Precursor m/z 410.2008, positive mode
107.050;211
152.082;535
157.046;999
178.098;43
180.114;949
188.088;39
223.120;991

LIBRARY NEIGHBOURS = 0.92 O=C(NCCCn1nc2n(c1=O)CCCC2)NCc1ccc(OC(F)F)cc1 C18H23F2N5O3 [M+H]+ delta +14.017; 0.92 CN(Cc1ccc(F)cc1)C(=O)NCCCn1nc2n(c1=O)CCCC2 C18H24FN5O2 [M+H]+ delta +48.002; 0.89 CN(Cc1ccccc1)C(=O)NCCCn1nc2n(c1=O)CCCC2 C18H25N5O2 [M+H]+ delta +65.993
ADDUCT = [M+H]+
CANDIDATE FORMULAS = C18H30ClF2N3O3 (-2.1 ppm), C18H33Cl2F4N (+2.2 ppm), C19H25F2N5O3 (+2.4 ppm), C22H32FNOS2 (+6.3 ppm), C19H28ClF4N3 (+6.7 ppm); 90 CHNOPSFCl formulas within 10 ppm
FORMULA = C19H25F2N5O3
PRECURSOR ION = C19H26F2N5O3+
SMILES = CN(Cc1ccc(OC(F)F)cc1)C(=O)NCCCn1nc2n(c1=O)CCCC2
INSTRUMENT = Bruker timsTOF Pro 2
COLLISION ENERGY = 40 eV
CCS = 196.9
